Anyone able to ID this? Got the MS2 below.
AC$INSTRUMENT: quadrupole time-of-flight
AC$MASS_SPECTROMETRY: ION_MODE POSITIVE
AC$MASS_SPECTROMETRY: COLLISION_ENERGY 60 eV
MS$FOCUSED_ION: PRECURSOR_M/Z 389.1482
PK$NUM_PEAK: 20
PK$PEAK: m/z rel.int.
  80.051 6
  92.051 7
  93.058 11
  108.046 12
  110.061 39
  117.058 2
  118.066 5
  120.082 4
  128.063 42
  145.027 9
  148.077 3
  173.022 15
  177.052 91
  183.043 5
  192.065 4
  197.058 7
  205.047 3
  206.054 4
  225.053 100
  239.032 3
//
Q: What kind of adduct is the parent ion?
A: [M+H]+
Q: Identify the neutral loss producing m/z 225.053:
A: C9H12N2O
Q: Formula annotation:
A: C21H19F3N2O2
Q: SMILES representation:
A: FC(F)(F)c1ccc(-c2ccc(CNC3CCOC3c3cccnc3)o2)cc1
